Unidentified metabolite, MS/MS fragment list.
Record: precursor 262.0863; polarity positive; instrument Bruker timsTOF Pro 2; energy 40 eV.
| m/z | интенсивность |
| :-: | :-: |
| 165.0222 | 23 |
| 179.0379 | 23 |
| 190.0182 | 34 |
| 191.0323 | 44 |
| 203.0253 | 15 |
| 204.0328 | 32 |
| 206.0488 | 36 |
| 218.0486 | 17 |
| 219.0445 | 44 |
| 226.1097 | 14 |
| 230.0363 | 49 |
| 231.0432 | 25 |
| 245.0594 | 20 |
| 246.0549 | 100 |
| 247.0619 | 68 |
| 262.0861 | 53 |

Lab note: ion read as [M+H]+, so M = 262.0863 - 1.0073 = 261.0790 Da.
Against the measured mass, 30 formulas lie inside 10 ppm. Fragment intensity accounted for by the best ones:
C7H9F2N7O2 +1.7 ppm, 89%
C9H15N3O4S +2.7 ppm, 89%
C12H12ClN5 +3.4 ppm, 92%
Coverage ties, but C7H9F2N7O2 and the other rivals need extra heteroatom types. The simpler C12H12ClN5 is right (+3.4 ppm; RDBE 9).
Fragment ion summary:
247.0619 C11H10ClN5+, loss of a methyl radical (CH3)
246.0549 C11H9ClN5+, loss of CH4
245.0594 C12H10ClN4+, loss of ammonia (H3N)
231.0432 C11H8ClN4+, loss of CH5N
230.0363 C11H7ClN4+, loss of CH6N
226.1097 C12H12N5+, loss of hydrogen chloride (ClH)
165.0222 C8H6ClN2+, loss of C4H7N3
These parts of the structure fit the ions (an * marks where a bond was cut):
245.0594 *c1c(-c2nc3cccc(Cl)c3n2C)cnn1C
226.1097 *c1cccc2nc(-c3cnn(C)c3N)n(C)c12
165.0222 *c1nc2cccc(Cl)c2n1C
Everything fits 4-(7-chloro-1-methyl-1H-1,3-benzodiazol-2-yl)-1-methyl-1H-pyrazol-5-amine, C12H12ClN5, SMILES Cn1ncc(-c2nc3cccc(Cl)c3n2C)c1N.
